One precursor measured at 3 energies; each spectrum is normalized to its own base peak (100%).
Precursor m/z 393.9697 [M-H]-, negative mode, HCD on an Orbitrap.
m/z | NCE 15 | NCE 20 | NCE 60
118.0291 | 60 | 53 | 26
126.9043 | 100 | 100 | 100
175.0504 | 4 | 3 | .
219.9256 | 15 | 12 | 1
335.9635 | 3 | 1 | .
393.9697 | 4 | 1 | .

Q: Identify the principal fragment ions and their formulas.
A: 219.9256 C5H3INO-, 126.9043 I-, 118.0291 C7H4NO-
Q: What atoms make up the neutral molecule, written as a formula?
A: C14H10IN3O3
Q: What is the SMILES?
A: N#Cc1ccccc1OCC(=O)NN=Cc1ccc(I)o1
Q: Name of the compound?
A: 2-(2-cyanophenoxy)-N'-[(5-iodo-2-furyl)methylene]acetohydrazide
